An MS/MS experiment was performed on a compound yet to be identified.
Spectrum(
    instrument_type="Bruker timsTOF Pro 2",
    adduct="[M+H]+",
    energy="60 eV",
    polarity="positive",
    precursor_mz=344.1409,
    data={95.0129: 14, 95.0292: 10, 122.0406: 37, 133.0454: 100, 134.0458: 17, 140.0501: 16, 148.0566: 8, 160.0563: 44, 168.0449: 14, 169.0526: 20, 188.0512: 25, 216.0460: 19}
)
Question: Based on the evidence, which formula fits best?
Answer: C18H18FN3O3
Question: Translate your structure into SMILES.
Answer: O=C1CCCC(CNC(=O)c2ccc(Oc3ccccc3F)nc2)N1
